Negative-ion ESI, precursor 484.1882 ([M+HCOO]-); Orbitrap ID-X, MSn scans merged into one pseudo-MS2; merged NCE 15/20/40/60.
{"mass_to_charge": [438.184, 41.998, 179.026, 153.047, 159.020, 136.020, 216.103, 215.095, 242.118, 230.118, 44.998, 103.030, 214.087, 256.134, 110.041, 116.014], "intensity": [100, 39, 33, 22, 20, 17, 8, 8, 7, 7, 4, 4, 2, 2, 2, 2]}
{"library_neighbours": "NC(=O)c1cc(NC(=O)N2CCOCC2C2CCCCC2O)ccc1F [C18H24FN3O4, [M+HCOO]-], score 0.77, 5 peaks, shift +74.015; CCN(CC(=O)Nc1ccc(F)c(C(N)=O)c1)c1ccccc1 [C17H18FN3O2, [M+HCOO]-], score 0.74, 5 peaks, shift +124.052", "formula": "C24H26FN3O4", "fragments": "438.184 C24H25FN3O4-, 179.026 C8H4FN2O2-, 159.020 C8H3N2O2-, 153.047 C7H6FN2O-, 41.998 CNO-", "smiles": "CC1c2cc3c(cc2C2(CCCC2)CN1C(=O)Nc1ccc(F)c(C(N)=O)c1)OCCO3"}
